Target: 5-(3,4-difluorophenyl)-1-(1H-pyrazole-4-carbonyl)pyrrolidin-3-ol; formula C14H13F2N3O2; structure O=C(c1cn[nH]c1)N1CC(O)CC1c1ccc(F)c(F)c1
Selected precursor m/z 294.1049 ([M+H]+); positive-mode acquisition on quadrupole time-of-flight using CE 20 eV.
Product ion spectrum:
Mz: [86.0602,95.0247,154.0617,165.0512,180.0772,182.0783,276.0942,294.1051]
ab: [0.06,0.83,0.16,0.03,0.07,0.42,0.03,1.00]
